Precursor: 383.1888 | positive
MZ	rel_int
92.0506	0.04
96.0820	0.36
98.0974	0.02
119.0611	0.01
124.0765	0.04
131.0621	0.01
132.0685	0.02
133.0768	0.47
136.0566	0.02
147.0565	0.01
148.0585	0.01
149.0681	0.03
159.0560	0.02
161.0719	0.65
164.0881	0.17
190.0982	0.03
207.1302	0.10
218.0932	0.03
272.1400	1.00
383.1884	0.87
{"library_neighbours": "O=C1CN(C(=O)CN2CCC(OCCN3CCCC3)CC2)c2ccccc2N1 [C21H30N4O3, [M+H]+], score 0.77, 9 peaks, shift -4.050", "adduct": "[M+H]+", "candidate_formulas": "C18H24F2N4O3 (-0.3 ppm), C21H23FN4O2 (+2.7 ppm), C23H26O5 (+9.2 ppm); 75 CHNOPSFCl formulas within 10 ppm", "formula": "C21H23FN4O2", "rdbe": "12", "smiles": "O=C1CN(C(=O)CN2CCC(Nc3ccc(F)cc3)CC2)c2ccccc2N1", "instrument": "Bruker timsTOF Pro 2", "collision_energy": "stepped 20/40/60 eV", "ccs": "197.2"}
